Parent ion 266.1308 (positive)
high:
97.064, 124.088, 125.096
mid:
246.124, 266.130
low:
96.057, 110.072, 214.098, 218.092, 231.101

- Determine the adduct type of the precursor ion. [M+H]+
- Composition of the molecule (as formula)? C13H16FN3O2
- Parent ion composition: C13H17FN3O2+
- Top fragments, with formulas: 246.124 C13H16N3O2+; 97.064 C6H9O+
- Give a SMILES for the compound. CCn1c(C)nnc1COc1c(F)cccc1OC
- MS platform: Bruker timsTOF Pro 2
- Energy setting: 20/40/60 eV combined
- CCS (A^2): 156.4
